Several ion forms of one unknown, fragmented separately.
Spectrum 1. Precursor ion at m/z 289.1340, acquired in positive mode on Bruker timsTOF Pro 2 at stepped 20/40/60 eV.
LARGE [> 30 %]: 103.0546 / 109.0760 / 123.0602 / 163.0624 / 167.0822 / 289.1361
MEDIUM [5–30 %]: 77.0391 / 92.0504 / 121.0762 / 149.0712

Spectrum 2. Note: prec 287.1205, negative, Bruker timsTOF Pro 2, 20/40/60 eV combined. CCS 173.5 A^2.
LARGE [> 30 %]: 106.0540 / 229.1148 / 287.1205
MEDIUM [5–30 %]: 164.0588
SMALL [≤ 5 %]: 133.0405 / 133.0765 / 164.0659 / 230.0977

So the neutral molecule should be 288.1267 from 289.1340 as [M+H]+; 288.1278 from 287.1205 as [M-H]-.
{"formula": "C16H17FN2O2", "fragments": "from the [M-H]- precursor, 229.1148 C14H14FN2-; 164.0588 C8H8N2O2-; 133.0765 C8H9N2-; 133.0405 C7H5N2O-; 106.0540 C6H6N2-", "smiles": "CC(Nc1cccc(NC(=O)CO)c1)c1cccc(F)c1"}
